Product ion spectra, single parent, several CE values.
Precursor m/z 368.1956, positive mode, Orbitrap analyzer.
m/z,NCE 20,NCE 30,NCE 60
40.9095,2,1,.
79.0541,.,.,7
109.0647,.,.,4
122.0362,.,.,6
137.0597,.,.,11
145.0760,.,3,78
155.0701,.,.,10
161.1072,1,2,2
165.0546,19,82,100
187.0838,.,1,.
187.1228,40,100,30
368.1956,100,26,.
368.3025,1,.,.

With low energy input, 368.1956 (C21H26N3O3+) is the prominent product ion; with high energy input, 165.0546 (C9H9O3+) is.
{"adduct": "[M+H]+", "formula": "C21H25N3O3", "smiles": "CCCn1c(C(C)NC(=O)c2ccc(OC)c(OC)c2)nc2ccccc21"}
